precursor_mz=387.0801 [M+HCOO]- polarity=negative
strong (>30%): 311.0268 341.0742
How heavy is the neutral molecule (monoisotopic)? 342.0820. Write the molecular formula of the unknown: C13H18N4O3S2. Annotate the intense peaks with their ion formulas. 341.0742 C13H17N4O3S2-; 311.0268 C11H11N4O3S2-. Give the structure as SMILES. Cc1nc(S(=O)(=O)Nc2ccc(N=S(C)(C)=O)cc2)cn1C. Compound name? N-(4-{[dimethyl(oxo)-lambda6-sulfanylidene]amino}phenyl)-1,2-dimethyl-1H-imidazole-4-sulfonamide. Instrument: Bruker timsTOF Pro 2. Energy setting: 20 eV. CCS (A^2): 202.1.
